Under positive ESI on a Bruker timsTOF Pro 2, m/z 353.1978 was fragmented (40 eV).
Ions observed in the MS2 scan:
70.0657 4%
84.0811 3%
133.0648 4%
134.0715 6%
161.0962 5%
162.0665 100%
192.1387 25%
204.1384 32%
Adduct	[M+H]+
Formula	C20H24N4O2
Smiles	COc1cccc(C2CCN(Cc3nc4ccc(OC)nc4[nH]3)CC2)c1
Name	1-({5-methoxy-3H-imidazo[4,5-b]pyridin-2-yl}methyl)-4-(3-methoxyphenyl)piperidine
